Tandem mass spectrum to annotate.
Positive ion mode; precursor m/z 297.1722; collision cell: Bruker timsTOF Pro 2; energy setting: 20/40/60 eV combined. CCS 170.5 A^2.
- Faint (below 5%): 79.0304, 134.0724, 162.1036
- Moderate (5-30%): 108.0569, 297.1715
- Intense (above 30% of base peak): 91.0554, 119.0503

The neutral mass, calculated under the [M+H]+ assumption, is 297.1722 - 1.0073 = 296.1649 Da.
Mass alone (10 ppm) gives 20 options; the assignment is C17H20N4O, error +4.1 ppm, RDBE 10.
With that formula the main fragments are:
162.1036 C9H12N3+, loss of C8H9NO
119.0503 C8H7O+, loss of C9H14N4
108.0569 C5H6N3+, loss of C12H15NO
91.0554 C7H7+, loss of C10H14N4O
Likely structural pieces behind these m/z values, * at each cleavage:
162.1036 *C1CCN(c2cnccn2)CC1
119.0503 *C(=O)c1ccccc1C
91.0554 *c1ccccc1C
Solution: 2-methyl-N-[1-(pyrazin-2-yl)piperidin-4-yl]benzamide (C17H20N4O), SMILES Cc1ccccc1C(=O)NC1CCN(c2cnccn2)CC1.
